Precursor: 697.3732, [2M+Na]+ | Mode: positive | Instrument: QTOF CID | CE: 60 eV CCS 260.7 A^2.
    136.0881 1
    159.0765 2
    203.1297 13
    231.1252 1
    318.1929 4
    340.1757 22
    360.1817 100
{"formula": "C16H24FN5O2", "precursor_ion": "C32H48F2N10NaO4+", "rdbe": "7", "smiles": "Cc1nnc(CN2CC(F)CC2C(=O)N2CCOCC2)n1C1CC1"}
